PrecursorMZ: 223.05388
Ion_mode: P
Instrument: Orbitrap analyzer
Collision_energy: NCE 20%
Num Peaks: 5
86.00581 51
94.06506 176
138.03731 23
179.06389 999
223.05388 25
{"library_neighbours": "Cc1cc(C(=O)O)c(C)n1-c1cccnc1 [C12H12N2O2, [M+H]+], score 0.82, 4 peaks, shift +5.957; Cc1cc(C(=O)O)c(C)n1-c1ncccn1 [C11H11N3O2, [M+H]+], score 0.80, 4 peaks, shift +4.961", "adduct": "[M+H]+", "neutral_mass": "222.0463", "formula": "C10H10N2O2S", "precursor_ion": "C10H11N2O2S+", "fragments": "179.06389 C9H11N2S+; 94.06506 C6H8N+; 86.00581 C3H4NS+", "neutral_losses": "CO2 (carbon dioxide) to 179.06389", "smiles": "Cc1cc(C(=O)O)c(C)n1-c1nccs1"}
